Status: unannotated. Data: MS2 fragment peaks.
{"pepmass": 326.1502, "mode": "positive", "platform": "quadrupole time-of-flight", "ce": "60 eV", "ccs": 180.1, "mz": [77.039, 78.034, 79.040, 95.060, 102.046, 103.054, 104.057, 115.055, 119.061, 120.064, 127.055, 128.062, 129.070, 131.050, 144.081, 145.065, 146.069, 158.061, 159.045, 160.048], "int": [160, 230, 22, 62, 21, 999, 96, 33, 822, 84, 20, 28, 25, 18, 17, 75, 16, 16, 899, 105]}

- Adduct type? [M+H]+
- Which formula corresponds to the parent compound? C18H19N3O3
- Which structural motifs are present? amide, methoxy, benzene ring, pyrrolidine, furan, imidazole
- What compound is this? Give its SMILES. COC1CC(c2ncc[nH]2)N(C(=O)c2cc3cccc(C)c3o2)C1
- Compound: 2-[(4R)-4-methoxy-1-(7-methyl-1-benzofuran-2-carbonyl)pyrrolidin-2-yl]-1H-imidazole
